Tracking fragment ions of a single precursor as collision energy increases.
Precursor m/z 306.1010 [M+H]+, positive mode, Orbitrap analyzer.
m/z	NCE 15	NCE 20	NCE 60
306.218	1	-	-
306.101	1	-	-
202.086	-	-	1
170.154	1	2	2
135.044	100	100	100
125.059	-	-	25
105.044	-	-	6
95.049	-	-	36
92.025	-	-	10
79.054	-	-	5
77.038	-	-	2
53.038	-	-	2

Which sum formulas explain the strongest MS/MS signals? 135.044 C8H7O2+, 95.049 C6H7O+
MolecularFormula: C13H15N5O2S
Molecular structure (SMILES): COc1ccc(C(=O)N2CCSCC2c2nn[nH]n2)cc1
